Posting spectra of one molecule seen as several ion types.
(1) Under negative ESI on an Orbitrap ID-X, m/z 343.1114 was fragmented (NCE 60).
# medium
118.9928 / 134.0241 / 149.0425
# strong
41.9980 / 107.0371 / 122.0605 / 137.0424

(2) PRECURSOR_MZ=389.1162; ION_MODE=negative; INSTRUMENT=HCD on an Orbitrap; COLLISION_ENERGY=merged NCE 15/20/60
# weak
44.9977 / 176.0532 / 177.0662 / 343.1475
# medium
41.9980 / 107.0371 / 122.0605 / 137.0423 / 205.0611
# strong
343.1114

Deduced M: 344.1187 from 343.1114 as [M-H]-, 344.1180 from 389.1162 as [M+HCOO]-.
Question: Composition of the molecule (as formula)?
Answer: C18H20N2O3S
Question: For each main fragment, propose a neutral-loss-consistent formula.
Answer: from the [M+HCOO]- precursor, 343.1114 C18H19N2O3S-; 205.0611 C10H9N2O3-; 137.0423 C8H9S-; 122.0605 C7H8NO-; 41.9980 CNO-
Question: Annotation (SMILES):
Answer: COc1cccc(NC(=O)CNC(=O)c2cc3c(s2)CCCC3)c1
